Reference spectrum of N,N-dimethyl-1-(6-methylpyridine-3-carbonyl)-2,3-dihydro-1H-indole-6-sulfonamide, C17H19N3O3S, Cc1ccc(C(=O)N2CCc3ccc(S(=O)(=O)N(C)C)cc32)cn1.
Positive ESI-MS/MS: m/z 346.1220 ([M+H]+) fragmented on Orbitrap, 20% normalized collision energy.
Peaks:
142.0649 25
255.1129 229
303.0804 28 C15H15N2O3S+
346.1219 999 C17H20N3O3S+
